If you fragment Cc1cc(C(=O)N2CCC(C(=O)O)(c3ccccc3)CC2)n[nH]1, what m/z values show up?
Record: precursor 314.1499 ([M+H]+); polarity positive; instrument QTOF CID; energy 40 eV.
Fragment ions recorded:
1) 109.040   100%
2) 128.063   7%
3) 138.067   4%
4) 143.086   8%
5) 160.113   5%
